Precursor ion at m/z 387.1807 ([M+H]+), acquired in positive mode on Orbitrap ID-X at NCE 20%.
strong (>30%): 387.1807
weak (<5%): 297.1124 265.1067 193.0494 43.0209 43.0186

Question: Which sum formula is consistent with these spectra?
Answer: C22H26O6
Question: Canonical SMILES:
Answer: COc1cc(OC)c2c(c1CC(O)C(C)(C)O)OC(c1ccccc1)CC2=O
